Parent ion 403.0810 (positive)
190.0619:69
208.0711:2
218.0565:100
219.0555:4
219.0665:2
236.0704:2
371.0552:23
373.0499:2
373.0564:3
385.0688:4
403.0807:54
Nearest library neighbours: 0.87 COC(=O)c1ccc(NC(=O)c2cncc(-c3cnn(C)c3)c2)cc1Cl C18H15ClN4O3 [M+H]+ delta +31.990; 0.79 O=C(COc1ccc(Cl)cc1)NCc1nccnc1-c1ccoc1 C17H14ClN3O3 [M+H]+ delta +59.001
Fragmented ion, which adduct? [M+H]+
Neutral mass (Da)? 402.0731
Candidate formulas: C18H15ClN4O5 (+1.6 ppm), C24H18O2S2 (-2.7 ppm), C20H19Cl2F3O (-6.9 ppm), C10H15F5N2O9 (+9.8 ppm); 242 CHNOPSFCl formulas within 10 ppm
Neutral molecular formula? C18H15ClN4O5
Identify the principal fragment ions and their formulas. 371.0552 C17H12ClN4O4+; 218.0565 C10H8N3O3+; 190.0619 C9H8N3O2+
Neutral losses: CH4O (methanol) to 371.0552
Predicted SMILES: COC(=O)c1ccc(Cl)c(NC(=O)c2ccc3c(=O)n(C)c(=O)n(C)c3n2)c1
MS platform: Bruker timsTOF Pro 2
Energy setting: 20 eV
Collision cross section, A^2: 196.3
